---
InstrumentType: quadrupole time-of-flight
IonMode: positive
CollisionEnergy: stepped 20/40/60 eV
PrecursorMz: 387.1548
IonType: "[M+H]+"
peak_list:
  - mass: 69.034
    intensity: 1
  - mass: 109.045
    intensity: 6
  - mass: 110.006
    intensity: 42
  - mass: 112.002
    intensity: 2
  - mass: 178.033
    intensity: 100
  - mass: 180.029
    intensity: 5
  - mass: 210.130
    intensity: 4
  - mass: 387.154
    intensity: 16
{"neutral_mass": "386.1464", "precursor_ion": "C21H24FN2O2S+", "fragments": "210.130 C12H17FNO+, 178.033 C9H8NOS+, 109.045 C7H6F+", "diagnostic_ions": "109.045 = fluorobenzyl", "formula": "C21H23FN2O2S", "rdbe": "11", "groups": "tertiary amine, benzene ring, thiophene, aryl fluoride", "smiles": "Cc1oc(-c2cccs2)nc1CN(Cc1ccc(F)cc1)C1CCOCC1"}
